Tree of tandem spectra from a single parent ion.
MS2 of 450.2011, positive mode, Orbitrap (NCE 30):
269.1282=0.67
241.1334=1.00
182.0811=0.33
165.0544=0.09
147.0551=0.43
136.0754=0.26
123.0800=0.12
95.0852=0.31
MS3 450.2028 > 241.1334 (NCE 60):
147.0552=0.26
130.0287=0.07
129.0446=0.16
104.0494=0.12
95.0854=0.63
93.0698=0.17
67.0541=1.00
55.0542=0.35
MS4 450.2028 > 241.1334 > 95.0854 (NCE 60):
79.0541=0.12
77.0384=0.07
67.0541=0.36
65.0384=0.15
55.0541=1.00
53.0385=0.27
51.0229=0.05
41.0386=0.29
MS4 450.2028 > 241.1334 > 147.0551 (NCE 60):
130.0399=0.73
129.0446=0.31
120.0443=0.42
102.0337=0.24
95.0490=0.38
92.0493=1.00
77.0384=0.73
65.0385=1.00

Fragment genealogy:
C25H28N3O5+ -(C10H11NO4)-> C15H17N2O+ -(C8H6N2O)-> C7H11+
C25H28N3O5+ -(C10H11NO4)-> C15H17N2O+ -(C7H10)-> C8H7N2O+
Ion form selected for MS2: [M+H]+
Which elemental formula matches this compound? C25H27N3O5
Deduced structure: O=C(NC(Cc1ccc(O)cc1)C(=O)O)C1CCC(Cn2cnc3ccccc3c2=O)CC1
